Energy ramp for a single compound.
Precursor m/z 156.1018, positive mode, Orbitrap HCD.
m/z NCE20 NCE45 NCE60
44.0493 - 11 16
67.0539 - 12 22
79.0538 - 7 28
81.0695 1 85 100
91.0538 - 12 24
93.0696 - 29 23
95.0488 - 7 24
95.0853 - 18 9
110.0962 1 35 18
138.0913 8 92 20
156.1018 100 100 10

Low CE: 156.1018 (C8H14NO2+) most intense. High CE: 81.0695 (C6H9+) most intense.
1. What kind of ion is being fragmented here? [M+H]+
2. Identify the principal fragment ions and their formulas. 138.0913 C8H12NO+; 110.0962 C7H12N+; 95.0853 C7H11+; 95.0488 C6H7O+; 93.0696 C7H9+; 91.0538 C7H7+; 81.0695 C6H9+; 79.0538 C6H7+
3. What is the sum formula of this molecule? C8H13NO2
4. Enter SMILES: O=C(O)C1C2CCC1CNC2
5. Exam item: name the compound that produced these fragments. 3-AZABICYCLO[3.2.1]OCTANE-8-CARBOXYLIC ACID
